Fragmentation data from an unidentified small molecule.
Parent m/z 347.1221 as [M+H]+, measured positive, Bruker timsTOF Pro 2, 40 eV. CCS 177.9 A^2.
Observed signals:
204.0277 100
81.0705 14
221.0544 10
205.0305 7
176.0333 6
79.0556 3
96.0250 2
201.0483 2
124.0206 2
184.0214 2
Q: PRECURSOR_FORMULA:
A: C15H18F3N2O4+
Q: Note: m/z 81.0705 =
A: C6H9+
Q: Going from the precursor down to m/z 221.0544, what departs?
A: C7H10O2
Q: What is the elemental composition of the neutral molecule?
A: C15H17F3N2O4
Q: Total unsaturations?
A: 7
Q: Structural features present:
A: carboxylic acid, amide, pyridine, trifluoromethyl
Q: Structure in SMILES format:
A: O=C(NC1CCC(C(=O)O)CC1)c1cccnc1OCC(F)(F)F
